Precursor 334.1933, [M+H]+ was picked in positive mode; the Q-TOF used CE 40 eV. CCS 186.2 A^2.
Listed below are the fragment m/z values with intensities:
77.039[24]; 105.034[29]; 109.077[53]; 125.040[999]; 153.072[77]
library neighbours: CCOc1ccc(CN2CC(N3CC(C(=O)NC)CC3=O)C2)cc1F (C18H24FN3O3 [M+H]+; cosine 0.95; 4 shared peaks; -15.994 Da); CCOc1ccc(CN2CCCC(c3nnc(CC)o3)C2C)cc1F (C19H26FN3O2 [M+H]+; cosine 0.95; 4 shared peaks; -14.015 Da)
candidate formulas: C18H24FN3O2 (+2.3 ppm), C8H25F2N9OS (-3.2 ppm), C12H26F3N3O4 (-4.6 ppm); 28 CHNOPSFCl formulas within 10 ppm
formula: C18H24FN3O2
precursor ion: C18H25FN3O2+
fragments: 153.072 C9H10FO+, 125.040 C7H6FO+
smiles: O(CC)c1ccc(CNC2CCOC2c2cnn(C)c2C)cc1F
name: (2R,3S)-2-(1,5-dimethyl-1H-pyrazol-4-yl)-N-[(4-ethoxy-3-fluorophenyl)methyl]oxolan-3-amine
